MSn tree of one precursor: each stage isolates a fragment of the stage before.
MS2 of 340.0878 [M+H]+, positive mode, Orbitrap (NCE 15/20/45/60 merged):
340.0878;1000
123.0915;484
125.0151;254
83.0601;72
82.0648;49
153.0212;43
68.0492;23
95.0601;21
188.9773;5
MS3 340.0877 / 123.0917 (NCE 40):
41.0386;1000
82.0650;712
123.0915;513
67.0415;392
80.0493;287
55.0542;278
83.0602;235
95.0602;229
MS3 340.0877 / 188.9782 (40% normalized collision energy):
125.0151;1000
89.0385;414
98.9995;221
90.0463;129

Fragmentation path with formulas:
C15H19ClN3O2S+, minus C8H8ClNO2S gives C7H11N2+
C15H19ClN3O2S+, minus C8H13N3 gives C7H6ClO2S+
Q: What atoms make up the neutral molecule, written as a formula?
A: C15H18ClN3O2S
Q: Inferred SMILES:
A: Cc1c(Cl)cccc1S(=O)(=O)N1CC(Cn2ccnc2C)C1
